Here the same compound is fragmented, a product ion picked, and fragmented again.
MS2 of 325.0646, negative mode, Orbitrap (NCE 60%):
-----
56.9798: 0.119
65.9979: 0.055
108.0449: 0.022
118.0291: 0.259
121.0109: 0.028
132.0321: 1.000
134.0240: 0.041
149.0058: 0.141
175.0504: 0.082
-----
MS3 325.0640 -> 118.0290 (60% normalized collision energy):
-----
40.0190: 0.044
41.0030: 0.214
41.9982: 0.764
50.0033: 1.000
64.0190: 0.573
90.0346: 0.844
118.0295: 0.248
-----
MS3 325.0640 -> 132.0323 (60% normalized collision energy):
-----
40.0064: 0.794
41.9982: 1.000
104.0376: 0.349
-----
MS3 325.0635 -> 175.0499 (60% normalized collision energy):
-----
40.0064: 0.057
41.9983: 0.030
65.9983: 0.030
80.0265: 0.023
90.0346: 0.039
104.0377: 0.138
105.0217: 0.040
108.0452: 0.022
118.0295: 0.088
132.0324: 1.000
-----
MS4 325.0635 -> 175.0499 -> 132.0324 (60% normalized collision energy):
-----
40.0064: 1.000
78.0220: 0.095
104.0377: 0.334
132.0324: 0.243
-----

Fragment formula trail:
C17H13N2O3S- -(C10H9NO2S)-> C7H4NO-
C17H13N2O3S- -(C10H9O2S)-> C7H4N2O-
Adduct: [M-H]-
Formula: C17H14N2O3S
Smiles: n1c(NCC(O)c2ccc(-c3ccco3)s2)oc2ccccc12
